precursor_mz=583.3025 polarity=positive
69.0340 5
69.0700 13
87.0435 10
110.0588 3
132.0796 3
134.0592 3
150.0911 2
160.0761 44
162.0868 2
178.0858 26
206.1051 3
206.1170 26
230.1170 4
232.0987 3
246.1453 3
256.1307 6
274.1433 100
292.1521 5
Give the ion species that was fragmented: [2M+H]+. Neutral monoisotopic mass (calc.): 291.1471. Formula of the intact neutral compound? C16H21NO4. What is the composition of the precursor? C32H43N2O8+. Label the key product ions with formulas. 274.1433 C16H20NO3+; 256.1307 C16H18NO2+; 206.1170 C12H16NO2+; 178.0858 C10H12NO2+; 160.0761 C10H10NO+; 87.0435 C4H7O2+; 69.0700 C5H9+; 69.0340 C4H5O+. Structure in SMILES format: O=C(O)CCCOc1ccc(NC(=O)C2CCCC2)cc1. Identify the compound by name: 4-(4-cyclopentaneamidophenoxy)butanoic acid. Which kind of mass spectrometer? Bruker timsTOF Pro 2. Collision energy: 60 eV. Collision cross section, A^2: 242.6.
